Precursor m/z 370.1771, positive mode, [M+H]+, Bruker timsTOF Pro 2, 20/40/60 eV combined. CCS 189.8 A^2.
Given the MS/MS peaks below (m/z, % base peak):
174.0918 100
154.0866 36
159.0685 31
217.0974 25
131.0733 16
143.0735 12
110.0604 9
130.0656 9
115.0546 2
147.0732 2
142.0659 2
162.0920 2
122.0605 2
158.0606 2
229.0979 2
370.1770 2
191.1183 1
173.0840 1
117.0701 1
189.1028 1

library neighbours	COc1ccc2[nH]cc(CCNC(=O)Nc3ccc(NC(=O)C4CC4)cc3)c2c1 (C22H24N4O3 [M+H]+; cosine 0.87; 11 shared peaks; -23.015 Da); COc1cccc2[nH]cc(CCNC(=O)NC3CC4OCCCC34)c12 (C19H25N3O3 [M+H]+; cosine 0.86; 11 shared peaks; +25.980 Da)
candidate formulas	C20H23N3O4 (+2.6 ppm), C12H25ClF5N5 (-5.5 ppm), C10H24F5N7S (-9.7 ppm); 64 CHNOPSFCl formulas within 10 ppm
formula	C20H23N3O4
groups	methoxy; urea; benzene ring; indole
smiles	COCOc1ccc(NC(=O)NCCc2c[nH]c3ccc(OC)cc23)cc1
